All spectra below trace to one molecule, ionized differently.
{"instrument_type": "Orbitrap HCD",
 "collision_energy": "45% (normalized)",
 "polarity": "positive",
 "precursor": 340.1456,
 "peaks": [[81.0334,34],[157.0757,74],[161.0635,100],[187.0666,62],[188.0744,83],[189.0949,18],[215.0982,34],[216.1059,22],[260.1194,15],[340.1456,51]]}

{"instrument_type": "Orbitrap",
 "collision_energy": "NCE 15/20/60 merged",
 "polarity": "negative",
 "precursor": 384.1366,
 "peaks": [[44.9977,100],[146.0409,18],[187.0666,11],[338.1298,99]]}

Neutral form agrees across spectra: 339.1383 from 340.1456 as [M+H]+, 339.1384 from 384.1366 as [M+HCOO]-.
1. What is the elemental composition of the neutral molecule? C19H18FN3O2
2. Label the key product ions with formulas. from the [M+H]+ precursor, 215.0982 C13H12FN2+; 188.0744 C11H9FN2+; 187.0666 C11H8FN2+; 157.0757 C10H9N2+; 81.0334 C5H5O+
3. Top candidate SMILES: C1CCC(C(=O)NCc2ccco2)N1c1ccnc2c(F)cccc12
4. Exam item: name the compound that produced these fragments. 1-(8-fluoroquinolin-4-yl)-N-[(furan-2-yl)methyl]pyrrolidine-2-carboxamide
